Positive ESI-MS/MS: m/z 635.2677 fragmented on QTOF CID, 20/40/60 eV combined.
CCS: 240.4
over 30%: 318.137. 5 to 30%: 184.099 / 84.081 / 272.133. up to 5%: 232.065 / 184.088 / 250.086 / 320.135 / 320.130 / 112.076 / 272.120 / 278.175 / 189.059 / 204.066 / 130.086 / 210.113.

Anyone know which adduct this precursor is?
[2M+H]+
Write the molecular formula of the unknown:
C14H23NO5S
Interpreted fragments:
318.137 C14H24NO5S+, 232.065 C9H14NO4S+, 84.081 C5H10N+
What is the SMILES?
CC1(C(=O)O)CCN(C(=O)CCS(=O)(=O)C2CCCC2)C1
What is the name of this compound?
1-[3-(cyclopentanesulfonyl)propanoyl]-3-methylpyrrolidine-3-carboxylic acid
